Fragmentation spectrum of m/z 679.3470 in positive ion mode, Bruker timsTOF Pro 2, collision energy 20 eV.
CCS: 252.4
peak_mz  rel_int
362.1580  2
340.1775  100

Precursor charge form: [2M+H]+. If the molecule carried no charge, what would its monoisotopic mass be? 339.1695. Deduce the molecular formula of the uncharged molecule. C18H21N5O2. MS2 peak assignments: 340.1775 C18H22N5O2+.
